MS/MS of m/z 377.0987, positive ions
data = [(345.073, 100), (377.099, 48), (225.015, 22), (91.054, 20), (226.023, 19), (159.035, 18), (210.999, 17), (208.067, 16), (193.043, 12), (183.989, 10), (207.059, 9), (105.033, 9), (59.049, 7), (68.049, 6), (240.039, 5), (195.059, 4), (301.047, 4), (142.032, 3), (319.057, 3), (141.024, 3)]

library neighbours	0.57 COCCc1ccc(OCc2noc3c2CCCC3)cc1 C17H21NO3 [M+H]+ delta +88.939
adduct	[M+H]+
formula	C18H20N2O3S2
fragments	345.073 C17H17N2O2S2+, 226.023 C9H10N2OS2+, 225.015 C9H9N2OS2+, 210.999 C8H7N2OS2+, 208.067 C10H12N2OS+, 193.043 C9H9N2OS+, 183.989 C7H6NOS2+, 91.054 C7H7+
neutral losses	CH4O (methanol) to 345.073
smiles	c12nc(SCC(=O)c3ccccc3)n(CCOC)c(=O)c1SC(C)C2
instrument	Orbitrap ID-X
collision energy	stepped or merged NCE 20/30/60
